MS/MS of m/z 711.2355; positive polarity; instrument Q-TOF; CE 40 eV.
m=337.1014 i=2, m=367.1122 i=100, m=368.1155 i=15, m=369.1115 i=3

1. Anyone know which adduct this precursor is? [2M+Na]+
2. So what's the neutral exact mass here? 344.1228
3. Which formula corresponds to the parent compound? C15H24N2O3S2
4. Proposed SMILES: C1CN(S(=O)(=O)N(CC)CC)CCC12OCCc1ccsc12
